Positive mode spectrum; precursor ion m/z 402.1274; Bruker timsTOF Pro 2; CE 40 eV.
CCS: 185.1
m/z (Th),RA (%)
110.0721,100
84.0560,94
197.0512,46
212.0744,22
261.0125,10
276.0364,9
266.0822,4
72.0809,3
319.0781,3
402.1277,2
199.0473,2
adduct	[M+H]+
formula	C15H23N5O4S2
name	N1,N1-diethyl-N4-[1-(4-methyl-4H-1,2,4-triazol-3-yl)ethyl]benzene-1,4-disulfonamide
smiles	CCN(CC)S(=O)(=O)c1ccc(S(=O)(=O)NC(C)c2nncn2C)cc1
